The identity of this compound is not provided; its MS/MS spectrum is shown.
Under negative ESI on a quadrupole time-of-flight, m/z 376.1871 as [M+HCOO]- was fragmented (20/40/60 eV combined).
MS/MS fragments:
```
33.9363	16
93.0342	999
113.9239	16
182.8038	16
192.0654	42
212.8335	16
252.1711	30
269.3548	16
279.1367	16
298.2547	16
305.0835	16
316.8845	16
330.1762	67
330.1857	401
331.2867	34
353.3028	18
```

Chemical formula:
C18H25N3O3
Q: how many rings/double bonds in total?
8
Structure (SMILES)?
C(=O)(NCC(C)Oc1ccccc1)N1CCC2(CC1)CNC(=O)C2
